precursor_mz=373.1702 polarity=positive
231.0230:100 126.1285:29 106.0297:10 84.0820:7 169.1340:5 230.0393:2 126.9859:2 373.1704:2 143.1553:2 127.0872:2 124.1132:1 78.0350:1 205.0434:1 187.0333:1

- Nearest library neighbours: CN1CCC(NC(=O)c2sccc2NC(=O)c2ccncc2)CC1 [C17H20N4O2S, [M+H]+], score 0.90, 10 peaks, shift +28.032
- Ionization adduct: [M+H]+
- Formulas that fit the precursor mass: C14H19F3N8O (-1.3 ppm), C19H24N4O2S (+2.5 ppm), C11H20F4N8O2 (-4.3 ppm), C12H25FN4O8 (-7.3 ppm); 82 CHNOPSFCl formulas within 10 ppm
- Write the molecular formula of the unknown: C19H24N4O2S
- Which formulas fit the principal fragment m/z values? 169.1340 C9H17N2O+; 126.1285 C8H16N+; 106.0297 C6H4NO+; 84.0820 C5H10N+
- Precursor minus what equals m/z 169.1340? C10H8N2OS
- Diagnostic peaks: 84.0820 = tetrahydropyridinium (piperidine type)
- Functional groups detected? amide; tertiary amine; pyridine; piperidine; thiophene
- What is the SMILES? CC(C)N1CCC(NC(=O)c2sccc2NC(=O)c2ccncc2)CC1
- Instrument: Bruker timsTOF Pro 2
- Energy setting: 40 eV
- Collision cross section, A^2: 188.1
